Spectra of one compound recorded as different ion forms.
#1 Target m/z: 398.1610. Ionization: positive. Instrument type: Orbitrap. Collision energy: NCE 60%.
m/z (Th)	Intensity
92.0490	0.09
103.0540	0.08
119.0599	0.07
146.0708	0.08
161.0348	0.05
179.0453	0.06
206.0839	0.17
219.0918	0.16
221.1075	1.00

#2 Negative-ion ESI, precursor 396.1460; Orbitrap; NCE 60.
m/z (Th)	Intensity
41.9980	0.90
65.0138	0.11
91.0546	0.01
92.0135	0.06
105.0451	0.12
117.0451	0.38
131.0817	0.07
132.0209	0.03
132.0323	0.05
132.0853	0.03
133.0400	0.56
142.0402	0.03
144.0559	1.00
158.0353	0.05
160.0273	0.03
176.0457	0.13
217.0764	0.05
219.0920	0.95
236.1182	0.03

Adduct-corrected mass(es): 397.1537 from 398.1610 as [M+H]+; 397.1533 from 396.1460 as [M-H]-.
1. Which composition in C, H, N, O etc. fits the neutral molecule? C23H19N5O2
2. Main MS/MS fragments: from the [M-H]- precursor, 219.0920 C15H11N2-, 144.0559 C8H6N3-, 133.0400 C7H5N2O-, 117.0451 C7H5N2-, 41.9980 CNO-
3. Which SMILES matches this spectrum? O=C(NC(Cc1ccccc1)c1nc2ccccc2[nH]1)c1cc(-c2ccco2)[nH]n1
